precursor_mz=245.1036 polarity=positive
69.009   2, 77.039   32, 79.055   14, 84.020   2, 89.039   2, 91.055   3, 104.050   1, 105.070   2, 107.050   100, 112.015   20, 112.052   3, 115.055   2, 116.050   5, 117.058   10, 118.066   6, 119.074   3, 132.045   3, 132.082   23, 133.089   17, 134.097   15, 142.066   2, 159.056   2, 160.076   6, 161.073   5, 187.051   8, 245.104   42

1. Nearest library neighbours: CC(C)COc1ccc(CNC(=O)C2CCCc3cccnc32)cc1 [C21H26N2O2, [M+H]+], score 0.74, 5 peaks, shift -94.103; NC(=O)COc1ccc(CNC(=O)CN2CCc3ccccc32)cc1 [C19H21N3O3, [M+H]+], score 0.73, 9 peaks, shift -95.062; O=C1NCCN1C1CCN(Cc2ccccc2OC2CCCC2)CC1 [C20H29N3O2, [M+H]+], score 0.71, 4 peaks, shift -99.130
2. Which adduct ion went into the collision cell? [M+H]+
3. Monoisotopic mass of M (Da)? 244.0960
4. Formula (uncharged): C12H12N4O2
5. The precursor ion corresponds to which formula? C12H13N4O2+
6. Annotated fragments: 132.082 C9H10N+; 112.015 C3H2N3O2+; 77.039 C6H5+
7. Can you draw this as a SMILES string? Cc1cccc2c1CCN2C(=O)c1nc(=O)[nH][nH]1
8. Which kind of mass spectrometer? Bruker timsTOF Pro 2
9. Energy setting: 20/40/60 eV combined
10. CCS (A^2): 151.0
